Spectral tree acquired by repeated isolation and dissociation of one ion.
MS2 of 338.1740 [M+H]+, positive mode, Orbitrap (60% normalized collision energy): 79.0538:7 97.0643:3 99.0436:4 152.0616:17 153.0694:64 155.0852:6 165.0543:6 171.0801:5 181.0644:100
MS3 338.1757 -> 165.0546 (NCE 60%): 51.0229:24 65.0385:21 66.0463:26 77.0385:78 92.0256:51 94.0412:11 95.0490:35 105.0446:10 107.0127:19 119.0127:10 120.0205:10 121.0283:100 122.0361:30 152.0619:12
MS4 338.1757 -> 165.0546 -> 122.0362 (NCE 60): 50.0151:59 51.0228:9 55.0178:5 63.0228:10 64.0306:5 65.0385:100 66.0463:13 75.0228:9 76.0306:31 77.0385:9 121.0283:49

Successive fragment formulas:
C21H24NO3+ -(C12H15N)-> C9H9O3+ -(C2H3O)-> C7H6O2+
Molecular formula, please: C21H23NO3. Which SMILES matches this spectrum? O=C(NC1CCC2OCCOC2C1)c1ccc(-c2ccccc2)cc1.
